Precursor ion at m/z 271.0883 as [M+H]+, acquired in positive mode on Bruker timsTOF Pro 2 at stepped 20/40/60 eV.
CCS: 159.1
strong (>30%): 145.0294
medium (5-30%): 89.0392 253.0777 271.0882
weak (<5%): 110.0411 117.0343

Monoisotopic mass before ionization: 270.0805. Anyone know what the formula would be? C15H11FN2O2. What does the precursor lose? H2O (water) to 253.0777. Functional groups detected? amide, benzene ring, pyridine, furan, aryl fluoride. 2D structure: O=C(NCc1ncccc1F)c1coc2ccccc12. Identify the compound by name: N-[(3-fluoropyridin-2-yl)methyl]-1-benzofuran-3-carboxamide.
